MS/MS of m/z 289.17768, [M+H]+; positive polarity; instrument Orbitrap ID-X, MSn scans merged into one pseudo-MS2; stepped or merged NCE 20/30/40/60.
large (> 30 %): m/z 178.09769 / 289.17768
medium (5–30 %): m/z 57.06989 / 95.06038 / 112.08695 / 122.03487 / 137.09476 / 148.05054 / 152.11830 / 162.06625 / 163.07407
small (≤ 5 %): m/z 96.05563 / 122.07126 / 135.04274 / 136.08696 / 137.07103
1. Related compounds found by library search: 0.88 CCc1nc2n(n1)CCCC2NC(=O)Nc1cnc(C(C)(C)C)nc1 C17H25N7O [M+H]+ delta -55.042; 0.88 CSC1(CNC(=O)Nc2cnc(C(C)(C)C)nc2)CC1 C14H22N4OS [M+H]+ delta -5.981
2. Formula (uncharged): C14H20N6O
3. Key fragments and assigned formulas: 178.09769 C9H12N3O+, 163.07407 C8H9N3O+, 95.06038 C5H7N2+
4. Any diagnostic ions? 57.06989 = butyl cation
5. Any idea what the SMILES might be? Cn1cc(CNC(=O)Nc2cnc(C(C)(C)C)nc2)cn1
